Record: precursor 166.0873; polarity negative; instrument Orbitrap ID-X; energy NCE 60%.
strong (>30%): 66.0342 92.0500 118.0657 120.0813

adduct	[M-H]-
formula	C9H13NO2
smiles	N#CC1CCCC(CC(=O)O)C1
name	2-(3-CYANOCYCLOHEXYL)ACETIC ACID
